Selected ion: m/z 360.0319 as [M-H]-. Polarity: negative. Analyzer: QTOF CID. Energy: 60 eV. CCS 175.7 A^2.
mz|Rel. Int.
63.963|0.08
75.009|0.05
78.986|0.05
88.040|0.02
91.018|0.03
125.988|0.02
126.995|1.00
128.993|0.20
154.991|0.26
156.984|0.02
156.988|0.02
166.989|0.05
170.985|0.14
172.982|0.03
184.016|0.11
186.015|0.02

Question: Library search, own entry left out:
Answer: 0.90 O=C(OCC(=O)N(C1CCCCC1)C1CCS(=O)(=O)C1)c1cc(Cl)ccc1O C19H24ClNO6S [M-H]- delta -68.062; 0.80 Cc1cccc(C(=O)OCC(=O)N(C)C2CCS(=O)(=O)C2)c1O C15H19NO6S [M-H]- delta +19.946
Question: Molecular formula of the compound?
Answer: C14H16ClNO6S
Question: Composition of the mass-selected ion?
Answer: C14H15ClNO6S-
Question: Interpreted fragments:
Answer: 184.016 C8H7ClNO2-, 170.985 C7H4ClO3-, 154.991 C7H4ClO2-, 126.995 C6H4ClO-, 63.963 O2S-
Question: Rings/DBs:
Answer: 7
Question: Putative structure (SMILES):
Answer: CN(C(=O)COC(=O)c1ccc(Cl)cc1O)C1CCS(=O)(=O)C1
